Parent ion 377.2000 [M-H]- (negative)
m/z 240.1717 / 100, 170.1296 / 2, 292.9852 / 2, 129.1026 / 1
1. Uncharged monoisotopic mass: 378.2067
2. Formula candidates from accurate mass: C20H31N2O3P (+0.1 ppm), C18H34O6S (-0.9 ppm), C19H27FN4O3 (+1.5 ppm), C15H31F4N2O2P (+3.6 ppm), C13H29F3N4O5 (-4.6 ppm); 26 CHNOPSFCl formulas within 5 ppm
3. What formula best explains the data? C19H27FN4O3
4. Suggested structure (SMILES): CC(C)C(=O)NCCNC(=O)C1CCCN(C(=O)Nc2ccccc2F)C1
5. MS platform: Orbitrap ID-X
6. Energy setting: NCE 30
